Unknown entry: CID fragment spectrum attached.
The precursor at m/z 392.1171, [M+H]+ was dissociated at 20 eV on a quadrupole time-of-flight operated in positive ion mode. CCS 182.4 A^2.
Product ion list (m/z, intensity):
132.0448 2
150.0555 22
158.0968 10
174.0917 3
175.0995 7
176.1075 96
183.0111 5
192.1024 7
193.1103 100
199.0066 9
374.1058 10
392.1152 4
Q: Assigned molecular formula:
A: C19H21NO6S
Q: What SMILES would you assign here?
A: c1c(S(=O)(=O)N(CCCC)c2ccccc2C(=O)O)ccc2c1OCCO2
